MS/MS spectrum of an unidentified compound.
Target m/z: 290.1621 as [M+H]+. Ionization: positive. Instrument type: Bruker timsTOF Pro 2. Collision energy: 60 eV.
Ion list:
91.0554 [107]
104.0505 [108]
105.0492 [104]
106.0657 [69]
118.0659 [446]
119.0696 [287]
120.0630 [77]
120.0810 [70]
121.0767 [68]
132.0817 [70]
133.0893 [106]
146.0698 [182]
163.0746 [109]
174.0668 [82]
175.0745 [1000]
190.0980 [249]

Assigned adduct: [M+H]+. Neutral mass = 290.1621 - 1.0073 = 289.1548 Da.
Within 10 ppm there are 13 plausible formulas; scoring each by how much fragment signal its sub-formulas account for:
C11H20FN5O3 -0.7 ppm, 28%
C14H19N5O2 +3.3 ppm, 88%
C9H19F4N5O +7.8 ppm, 49%
C9H17F2N9 -9.2 ppm, 46%
Preferred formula C14H19N5O2 -- +3.3 ppm, RDBE 8, strongest fragment support.
Product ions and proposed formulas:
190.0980 C10H12N3O+, loss of C4H8N2O
174.0668 C9H8N3O+, loss of C5H12N2O
Possible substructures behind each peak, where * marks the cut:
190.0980 *Cc1c(C)nc2c(c1C)c(=O)[nH]n2C
174.0668 *c1c(C)nc2c(c1C)c(=O)[nH]n2C
The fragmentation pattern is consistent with Cc1nc2c(c(C)c1CNC(=O)NC1CC1)c(=O)[nH]n2C, formula C14H19N5O2.
